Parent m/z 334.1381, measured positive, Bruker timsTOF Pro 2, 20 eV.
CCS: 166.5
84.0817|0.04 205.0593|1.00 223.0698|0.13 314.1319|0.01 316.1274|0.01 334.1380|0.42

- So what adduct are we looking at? [M+H]+
- Determine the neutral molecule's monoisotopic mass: 333.1300
- Formulas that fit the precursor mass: C16H22ClF2NO2 (+0.3 ppm), C14H18F3N3O3 (+2.4 ppm), C9H25ClN5O4P (-7.3 ppm), C11H22F3N3O3S (-7.7 ppm), C12H18ClF2N7 (+8.4 ppm); 54 CHNOPSFCl formulas within 10 ppm
- Elemental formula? C14H18F3N3O3
- What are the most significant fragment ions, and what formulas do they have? 205.0593 C8H8F3N2O+, 84.0817 C5H10N+
- Structural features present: carboxylic acid; amide; piperidine; imidazole; trifluoromethyl
- Structural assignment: Cn1ccnc1C(CC(=O)N1CCCCC1C(=O)O)C(F)(F)F
